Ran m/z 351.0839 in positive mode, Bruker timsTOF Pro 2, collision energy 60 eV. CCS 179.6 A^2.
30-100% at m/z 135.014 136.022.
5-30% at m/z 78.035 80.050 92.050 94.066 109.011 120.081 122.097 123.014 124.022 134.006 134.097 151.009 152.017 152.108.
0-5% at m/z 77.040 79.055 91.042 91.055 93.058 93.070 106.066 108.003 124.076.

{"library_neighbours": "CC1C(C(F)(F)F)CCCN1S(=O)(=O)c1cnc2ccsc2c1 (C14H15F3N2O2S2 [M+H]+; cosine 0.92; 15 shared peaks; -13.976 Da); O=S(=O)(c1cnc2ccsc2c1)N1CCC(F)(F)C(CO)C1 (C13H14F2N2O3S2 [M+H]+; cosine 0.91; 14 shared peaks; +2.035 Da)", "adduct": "[M+H]+", "candidate_formulas": "C13H19O9P (-0.1 ppm), C9H20Cl2N4O6 (+1.8 ppm), C16H18N2O3S2 (+2.1 ppm), C13H14N6O4S (-8.9 ppm), C11H8F2N10O2 (-9.6 ppm); 126 CHNOPSFCl formulas within 10 ppm", "formula": "C16H18N2O3S2", "rdbe": "9", "smiles": "O=S(=O)(c1cnc2ccsc2c1)N1CC2(CCC2)C2COCC21"}
